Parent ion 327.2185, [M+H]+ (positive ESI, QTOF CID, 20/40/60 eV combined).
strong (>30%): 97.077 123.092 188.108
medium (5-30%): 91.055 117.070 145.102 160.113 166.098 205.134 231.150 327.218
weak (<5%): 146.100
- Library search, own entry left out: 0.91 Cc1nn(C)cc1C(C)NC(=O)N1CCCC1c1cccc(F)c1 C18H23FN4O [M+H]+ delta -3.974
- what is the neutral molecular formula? C19H26N4O
- Precursor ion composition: C19H27N4O+
- Anything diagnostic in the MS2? 91.055 = benzyl/tropylium
- Top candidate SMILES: Cc1c(C(C)NC(=O)N2CCC(c3ccccc3)C2C)cnn1C
